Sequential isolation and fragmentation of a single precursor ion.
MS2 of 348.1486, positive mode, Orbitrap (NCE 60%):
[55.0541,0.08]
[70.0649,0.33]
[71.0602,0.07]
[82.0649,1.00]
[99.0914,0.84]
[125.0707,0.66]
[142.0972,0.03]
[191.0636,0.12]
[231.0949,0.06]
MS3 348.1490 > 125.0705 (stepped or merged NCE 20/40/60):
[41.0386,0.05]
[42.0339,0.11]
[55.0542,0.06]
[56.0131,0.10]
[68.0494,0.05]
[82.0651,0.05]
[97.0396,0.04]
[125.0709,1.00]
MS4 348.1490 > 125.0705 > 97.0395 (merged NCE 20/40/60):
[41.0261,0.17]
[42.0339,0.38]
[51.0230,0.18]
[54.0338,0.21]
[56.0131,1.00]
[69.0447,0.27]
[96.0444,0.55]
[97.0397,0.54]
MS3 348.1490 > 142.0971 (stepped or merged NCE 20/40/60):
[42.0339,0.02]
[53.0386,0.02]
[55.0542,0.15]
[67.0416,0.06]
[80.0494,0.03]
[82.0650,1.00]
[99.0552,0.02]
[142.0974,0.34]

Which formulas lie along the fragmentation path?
C16H22N5O2S+ -(C10H13N3OS)-> C6H9N2O+ -(C2H4)-> C4H5N2O+
C16H22N5O2S+ -(C10H10N2OS)-> C6H12N3O+
{"adduct": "[M+H]+", "formula": "C16H21N5O2S", "smiles": "N#Cc1c(NC(=O)CN2CCC(NC(N)=O)C2)sc2c1CCCC2"}
